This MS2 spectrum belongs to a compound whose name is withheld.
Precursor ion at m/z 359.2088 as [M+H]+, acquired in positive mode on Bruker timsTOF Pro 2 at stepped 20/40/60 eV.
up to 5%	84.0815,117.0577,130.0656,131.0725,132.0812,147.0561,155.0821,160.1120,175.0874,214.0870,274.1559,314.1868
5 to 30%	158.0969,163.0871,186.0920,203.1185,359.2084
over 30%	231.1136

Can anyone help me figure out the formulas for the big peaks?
231.1136 C13H15N2O2+, 203.1185 C12H15N2O+, 186.0920 C12H12NO+
Deduce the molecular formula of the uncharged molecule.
C19H26N4O3
Ring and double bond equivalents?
9
Which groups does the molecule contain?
amide, lactam, aniline nitrogen, benzene ring, piperidine
Putative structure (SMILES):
C1CCCNC(=O)C1NC(=O)c1ccc(N2CCCC(C(N)=O)C2)cc1
